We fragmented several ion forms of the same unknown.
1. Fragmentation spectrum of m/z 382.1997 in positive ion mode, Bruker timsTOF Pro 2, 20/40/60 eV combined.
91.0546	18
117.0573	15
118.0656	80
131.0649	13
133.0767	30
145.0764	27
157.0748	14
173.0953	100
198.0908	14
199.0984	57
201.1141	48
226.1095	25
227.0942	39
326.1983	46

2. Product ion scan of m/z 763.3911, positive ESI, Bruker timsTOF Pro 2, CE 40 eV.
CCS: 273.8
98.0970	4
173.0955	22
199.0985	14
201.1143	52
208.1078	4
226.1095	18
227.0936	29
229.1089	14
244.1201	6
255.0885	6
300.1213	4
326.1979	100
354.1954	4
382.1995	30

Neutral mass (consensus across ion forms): 381.1924 from 382.1997 as [M+H]+; 381.1919 from 763.3911 as [2M+H]+
Formula: C19H23N7O2
Fragments: from the [2M+H]+ precursor, 382.1995 C19H24N7O2+; 300.1213 C13H14N7O2+; 208.1078 C10H14N3O2+; 98.0970 C6H12N+
Smiles: Cc1ccc(-c2nnn(Cc3nc(CC(=O)NC4CCCCC4)no3)n2)cc1
Name: N-cyclohexyl-2-(5-{[5-(4-methylphenyl)-2H-1,2,3,4-tetrazol-2-yl]methyl}-1,2,4-oxadiazol-3-yl)acetamide
